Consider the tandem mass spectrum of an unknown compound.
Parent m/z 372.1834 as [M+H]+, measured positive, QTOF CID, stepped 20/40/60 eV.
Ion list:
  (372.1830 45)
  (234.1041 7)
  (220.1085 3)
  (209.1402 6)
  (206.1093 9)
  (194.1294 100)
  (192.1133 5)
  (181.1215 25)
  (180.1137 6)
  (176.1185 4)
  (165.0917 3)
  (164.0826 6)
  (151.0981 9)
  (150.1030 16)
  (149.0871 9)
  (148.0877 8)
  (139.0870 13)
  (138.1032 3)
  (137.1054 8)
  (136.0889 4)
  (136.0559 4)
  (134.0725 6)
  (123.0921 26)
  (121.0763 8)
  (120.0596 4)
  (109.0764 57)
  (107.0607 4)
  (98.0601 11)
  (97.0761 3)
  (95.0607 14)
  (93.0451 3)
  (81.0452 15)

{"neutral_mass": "371.1758", "precursor_ion": "C19H23FN5O2+", "fragments": "123.0921 C7H11N2+, 109.0764 C6H9N2+, 81.0452 C4H5N2+", "formula": "C19H22FN5O2", "rdbe": "11", "groups": "tertiary amine, benzene ring, morpholine, pyrazole, aryl fluoride", "smiles": "CCn1cc(C2CN(Cc3nc(-c4ccc(F)c(C)c4)no3)CCO2)cn1"}
